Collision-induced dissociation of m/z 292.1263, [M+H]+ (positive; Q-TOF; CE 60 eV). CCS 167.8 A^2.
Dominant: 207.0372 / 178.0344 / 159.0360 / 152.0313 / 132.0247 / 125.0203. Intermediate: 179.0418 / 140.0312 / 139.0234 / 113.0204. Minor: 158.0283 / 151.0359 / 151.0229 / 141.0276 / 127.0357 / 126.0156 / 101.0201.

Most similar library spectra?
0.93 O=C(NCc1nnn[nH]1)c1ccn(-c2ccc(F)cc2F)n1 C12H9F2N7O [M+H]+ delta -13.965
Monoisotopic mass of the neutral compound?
291.1183
Predicted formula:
C15H15F2N3O
Formula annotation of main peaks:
207.0372 C10H5F2N2O+; 178.0344 C9H4F2N2+; 113.0204 C6H3F2+
Moieties:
amide, benzene ring, pyrazole, aryl fluoride
Output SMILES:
c1cn(-c2ccc(F)cc2F)nc1C(=O)NC1CCCC1
